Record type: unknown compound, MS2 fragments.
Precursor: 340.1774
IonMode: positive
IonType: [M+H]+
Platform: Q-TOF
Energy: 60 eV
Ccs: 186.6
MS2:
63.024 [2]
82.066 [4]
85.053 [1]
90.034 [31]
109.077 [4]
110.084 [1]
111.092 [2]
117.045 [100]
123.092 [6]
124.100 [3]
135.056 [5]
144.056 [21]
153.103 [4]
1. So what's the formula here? C18H21N5O2
2. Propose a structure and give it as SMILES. Cc1nc(C(=O)N2CCOCC2c2c(C)nn(C)c2C)ccc1C#N
